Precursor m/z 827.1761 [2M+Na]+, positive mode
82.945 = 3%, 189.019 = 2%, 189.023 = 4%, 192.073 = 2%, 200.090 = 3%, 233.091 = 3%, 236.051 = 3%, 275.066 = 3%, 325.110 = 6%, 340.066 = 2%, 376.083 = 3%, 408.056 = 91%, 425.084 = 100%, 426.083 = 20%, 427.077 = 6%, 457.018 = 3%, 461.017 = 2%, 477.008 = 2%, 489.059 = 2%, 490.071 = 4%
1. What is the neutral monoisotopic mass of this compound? 402.0933
2. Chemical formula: C17H18N6O2S2
3. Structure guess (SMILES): CC1CCc2c(sc(NC(=O)CSc3ncnc4[nH]cnc34)c2C(N)=O)C1
4. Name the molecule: 6-methyl-2-[2-(9H-purin-6-ylsulfanyl)acetamido]-4,5,6,7-tetrahydro-1-benzothiophene-3-carboxamide
5. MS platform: Bruker timsTOF Pro 2
6. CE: 60 eV
7. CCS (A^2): 268.1
